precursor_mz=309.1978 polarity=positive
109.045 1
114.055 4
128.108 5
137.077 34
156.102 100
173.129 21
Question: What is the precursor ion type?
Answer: [M+H]+
Question: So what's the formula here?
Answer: C17H25FN2O2
Question: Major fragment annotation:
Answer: 173.129 C8H17N2O2+, 156.102 C8H14NO2+, 137.077 C9H10F+, 128.108 C7H14NO+, 114.055 C5H8NO2+
Question: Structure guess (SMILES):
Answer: CCCNC(=O)CCCC(=O)NC(C)(C)c1ccc(F)cc1
Question: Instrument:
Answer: Bruker timsTOF Pro 2
Question: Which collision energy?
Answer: 20 eV
Question: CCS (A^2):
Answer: 179.2
